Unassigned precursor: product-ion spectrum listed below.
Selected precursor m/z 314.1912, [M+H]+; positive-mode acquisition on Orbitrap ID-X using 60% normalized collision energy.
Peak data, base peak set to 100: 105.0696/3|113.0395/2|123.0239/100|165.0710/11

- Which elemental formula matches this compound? C20H24FNO
- What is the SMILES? CCN(CCCC(=O)c1ccc(F)cc1)CCc1ccccc1
- Name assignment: 4-[ethyl(2-phenylethyl)amino]-1-(4-fluorophenyl)-1-butanone
